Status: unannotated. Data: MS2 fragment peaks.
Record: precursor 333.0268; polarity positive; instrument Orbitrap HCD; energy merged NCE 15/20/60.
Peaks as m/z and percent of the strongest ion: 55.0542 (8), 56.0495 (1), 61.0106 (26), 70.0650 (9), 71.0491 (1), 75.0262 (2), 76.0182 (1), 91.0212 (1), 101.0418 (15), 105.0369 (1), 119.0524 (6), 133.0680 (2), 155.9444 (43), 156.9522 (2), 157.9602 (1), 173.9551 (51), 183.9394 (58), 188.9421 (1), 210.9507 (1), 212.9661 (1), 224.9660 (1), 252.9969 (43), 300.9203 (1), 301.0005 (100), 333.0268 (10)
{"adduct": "[M+H]+", "formula": "C12H17BrN2O2S", "groups": "amide; methoxy; thioether; pyridine; aryl bromide", "smiles": "Brc1cncc(C(=O)NCC(CCSC)OC)c1"}
